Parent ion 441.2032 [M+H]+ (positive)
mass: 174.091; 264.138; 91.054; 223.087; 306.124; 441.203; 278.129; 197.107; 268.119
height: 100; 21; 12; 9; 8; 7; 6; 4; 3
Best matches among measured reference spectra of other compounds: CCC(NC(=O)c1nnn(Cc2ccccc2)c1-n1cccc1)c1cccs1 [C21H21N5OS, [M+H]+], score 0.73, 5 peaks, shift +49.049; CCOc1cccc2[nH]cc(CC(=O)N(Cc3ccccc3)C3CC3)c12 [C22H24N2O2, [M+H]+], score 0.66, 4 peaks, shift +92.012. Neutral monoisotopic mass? 440.1961. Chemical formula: C25H24N6O2. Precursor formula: C25H25N6O2+. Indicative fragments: 91.054 = benzyl/tropylium. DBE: 17. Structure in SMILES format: COc1ccc2[nH]cc(CCNC(=O)c3nnn(Cc4ccccc4)c3-n3cccc3)c2c1. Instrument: Orbitrap ID-X. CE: 20% (normalized).
